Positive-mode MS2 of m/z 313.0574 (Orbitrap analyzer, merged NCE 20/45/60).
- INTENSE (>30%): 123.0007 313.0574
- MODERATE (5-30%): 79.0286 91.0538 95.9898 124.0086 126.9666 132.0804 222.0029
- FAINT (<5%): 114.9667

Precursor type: [M+H]+
Parent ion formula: C15H13N4S2+
Provide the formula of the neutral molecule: C15H12N4S2
Key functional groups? benzene ring, thiophene
Resolved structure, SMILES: c1ccc(CCc2nnc3sc(-c4cccs4)nn23)cc1
